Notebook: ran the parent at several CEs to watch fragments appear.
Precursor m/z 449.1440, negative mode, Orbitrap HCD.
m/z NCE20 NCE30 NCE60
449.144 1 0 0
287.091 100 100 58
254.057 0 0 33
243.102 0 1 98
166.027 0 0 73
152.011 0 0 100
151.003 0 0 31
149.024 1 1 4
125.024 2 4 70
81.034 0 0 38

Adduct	[M-H]-
Formula	C22H26O10
Name	Asebotin
Smiles	COc1cc(O)c(C(=O)CCc2ccc(O)cc2)c(OC2OC(CO)C(O)C(O)C2O)c1
Main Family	Ericaceae
